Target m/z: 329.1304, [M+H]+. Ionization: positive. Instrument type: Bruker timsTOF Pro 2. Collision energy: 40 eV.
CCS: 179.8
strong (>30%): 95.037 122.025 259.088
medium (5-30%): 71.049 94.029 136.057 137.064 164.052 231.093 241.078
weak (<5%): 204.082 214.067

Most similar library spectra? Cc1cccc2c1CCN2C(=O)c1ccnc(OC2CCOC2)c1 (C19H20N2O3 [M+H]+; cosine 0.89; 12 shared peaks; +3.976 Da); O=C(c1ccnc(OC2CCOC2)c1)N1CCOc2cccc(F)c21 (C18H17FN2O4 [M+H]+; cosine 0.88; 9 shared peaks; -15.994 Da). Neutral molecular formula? C18H17FN2O3. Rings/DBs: 11. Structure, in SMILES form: c1c(C(=O)N2CCc3c(F)cccc32)ccnc1OC1CCOC1. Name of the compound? 4-fluoro-1-[2-(oxolan-3-yloxy)pyridine-4-carbonyl]-2,3-dihydro-1H-indole.
